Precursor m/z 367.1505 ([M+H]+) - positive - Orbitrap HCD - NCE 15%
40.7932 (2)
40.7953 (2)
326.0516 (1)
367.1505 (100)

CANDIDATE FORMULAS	C16H28FO4PS (+0.6 ppm), C18H18N6O3 (-2.2 ppm), C11H23F4N4O3P (-3.2 ppm), C13H26F3O6P (+3.6 ppm), C8H19ClF4N10 (+3.7 ppm); 49 CHNOPSFCl formulas within 5 ppm
FORMULA	C18H18N6O3
SMILES	C1Oc2ccc(C(=O)N3CCN(c4ccc5nnc(C)n5n4)CC3)cc2O1
